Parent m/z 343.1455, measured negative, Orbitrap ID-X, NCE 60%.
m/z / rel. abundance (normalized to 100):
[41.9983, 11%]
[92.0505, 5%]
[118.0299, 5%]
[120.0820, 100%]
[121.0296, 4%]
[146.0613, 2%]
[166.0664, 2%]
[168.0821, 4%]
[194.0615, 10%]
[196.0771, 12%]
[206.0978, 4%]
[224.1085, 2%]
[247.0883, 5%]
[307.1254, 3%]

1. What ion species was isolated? [M-H]-
2. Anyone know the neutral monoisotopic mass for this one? 344.1525
3. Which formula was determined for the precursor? C22H19N2O2-
4. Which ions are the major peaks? 196.0771 C13H10NO-, 194.0615 C13H8NO-, 120.0820 C8H10N-, 118.0299 C7H4NO-, 41.9983 CNO-
5. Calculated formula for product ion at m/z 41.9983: CNO-
6. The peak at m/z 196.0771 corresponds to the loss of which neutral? C9H9NO
7. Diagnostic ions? 41.9983 = cyanate
8. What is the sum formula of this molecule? C22H20N2O2
9. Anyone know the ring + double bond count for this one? 14
10. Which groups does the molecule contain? amide, benzene ring
11. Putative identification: 2-benzamido-N-(2,6-dimethylphenyl)benzamide
12. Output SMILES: c1ccc(NC(=O)c2ccccc2)c(C(=O)Nc2c(C)cccc2C)c1
